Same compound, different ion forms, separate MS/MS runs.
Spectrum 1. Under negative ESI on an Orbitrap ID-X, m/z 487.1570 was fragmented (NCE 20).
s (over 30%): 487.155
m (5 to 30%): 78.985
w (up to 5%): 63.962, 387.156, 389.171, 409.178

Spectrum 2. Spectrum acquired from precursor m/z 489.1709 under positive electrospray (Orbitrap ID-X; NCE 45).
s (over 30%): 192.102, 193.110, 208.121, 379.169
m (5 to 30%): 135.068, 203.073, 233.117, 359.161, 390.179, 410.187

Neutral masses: 488.1643 from 487.1570 as [M-H]-, 488.1636 from 489.1709 as [M+H]+.
Formula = C22H25FN6O4S
Fragments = from the [M-H]- precursor, 409.178 C21H22FN6O2-, 78.985 CH3O2S-
Smiles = COc1cc(N2CCOCC2)ccc1Nc1ncc(F)c(Nc2ccccc2NS(C)(=O)=O)n1
